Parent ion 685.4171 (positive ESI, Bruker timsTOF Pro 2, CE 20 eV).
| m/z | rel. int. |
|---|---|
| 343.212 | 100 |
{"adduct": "[2M+H]+", "formula": "C19H26N4O2", "fragments": "343.212 C19H27N4O2+"}
